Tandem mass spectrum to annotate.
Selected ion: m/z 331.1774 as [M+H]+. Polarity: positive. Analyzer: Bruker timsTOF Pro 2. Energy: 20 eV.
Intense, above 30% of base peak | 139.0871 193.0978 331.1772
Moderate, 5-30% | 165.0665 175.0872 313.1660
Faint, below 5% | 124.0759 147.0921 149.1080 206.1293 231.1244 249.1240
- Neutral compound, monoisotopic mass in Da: 330.1692
- Which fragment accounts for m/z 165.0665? C8H9N2O2+
- Single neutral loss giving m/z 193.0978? C7H10N2O
- Suggest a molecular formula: C17H22N4O3
- Which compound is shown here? (2R,3R)-N-(3-methoxypyridin-2-yl)-N-methyl-2-(1-methyl-1H-pyrazol-5-yl)oxane-3-carboxamide
- SMILES: COc1cccnc1N(C)C(=O)C1CCCOC1c1ccnn1C
